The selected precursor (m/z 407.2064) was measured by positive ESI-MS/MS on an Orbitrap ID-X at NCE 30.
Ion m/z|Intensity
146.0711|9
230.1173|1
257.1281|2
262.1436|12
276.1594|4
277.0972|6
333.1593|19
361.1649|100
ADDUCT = [M+H]+
NEUTRAL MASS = 406.2005
CANDIDATE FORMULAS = C13H32FN4O7P (-0.3 ppm), C17H31ClN4O5 (+2.0 ppm), C23H26N4O3 (-3.4 ppm); 49 CHNOPSFCl formulas within 5 ppm
FORMULA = C23H26N4O3
SMILES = CCOC(=O)C1=C(C)NC2=C(C(=O)CC(C)(C)C2)C1c1cn(-c2ccccc2)nn1
